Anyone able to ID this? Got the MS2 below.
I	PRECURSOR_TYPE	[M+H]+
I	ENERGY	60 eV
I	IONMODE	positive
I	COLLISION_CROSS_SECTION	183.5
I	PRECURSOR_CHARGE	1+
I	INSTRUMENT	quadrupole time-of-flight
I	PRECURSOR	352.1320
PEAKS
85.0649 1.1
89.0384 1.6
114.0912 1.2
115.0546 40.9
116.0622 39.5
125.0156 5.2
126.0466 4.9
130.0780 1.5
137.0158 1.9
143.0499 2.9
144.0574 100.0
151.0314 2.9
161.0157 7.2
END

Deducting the [M+H]+ adduct from the precursor gives 352.1320 - 1.0073 = 351.1247 Da.
Of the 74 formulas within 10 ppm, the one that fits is C18H22ClNO4 (+2.8 ppm, RDBE 8).
Fragment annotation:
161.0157 C10H6Cl+, loss of C8H17NO4
126.0466 C10H6+, loss of C8H17ClNO4
125.0156 C7H6Cl+, loss of C11H17NO4; chlorobenzyl
116.0622 C9H8+, loss of C9H15ClNO4
115.0546 C9H7+, loss of C9H16ClNO4
Substructures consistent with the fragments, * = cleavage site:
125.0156 *C(*)c1cccc(Cl)c1
116.0622 *c1cccc(C2CC2*)c1
115.0546 *c1cccc(C2CC2*)c1
Identity: 3-{1-[2-(3-chlorophenyl)cyclopropyl]-N-(oxan-4-yl)formamido}propanoic acid, C18H22ClNO4, structure O=C(O)CCN(C(=O)C1CC1c1cccc(Cl)c1)C1CCOCC1.
